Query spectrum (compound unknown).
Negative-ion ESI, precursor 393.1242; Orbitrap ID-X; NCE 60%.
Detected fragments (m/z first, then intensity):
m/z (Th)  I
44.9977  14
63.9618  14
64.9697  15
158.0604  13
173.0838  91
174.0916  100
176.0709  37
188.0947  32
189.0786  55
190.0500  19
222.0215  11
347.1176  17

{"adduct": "[M+HCOO]-", "neutral_mass": "348.1256", "fragments": "347.1176 C16H19N4O3S-, 174.0916 C11H12NO-, 64.9697 HO2S-, 63.9618 O2S-", "formula": "C16H20N4O3S", "smiles": "Cn1ccc(CNS(=O)(=O)c2ccc3c(c2)C(C)(C)CC(=O)N3)n1"}
